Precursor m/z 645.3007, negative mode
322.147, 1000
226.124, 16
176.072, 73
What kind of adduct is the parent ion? [2M-H]-
What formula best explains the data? C17H22FNO4
Annotate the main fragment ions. 176.072 C10H10NO2-
Structural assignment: COC(C)(C(=O)N1CCC(CC(=O)O)CC1)c1ccccc1F
MS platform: Bruker timsTOF Pro 2
Which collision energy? stepped 20/40/60 eV
Collision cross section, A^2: 243.6
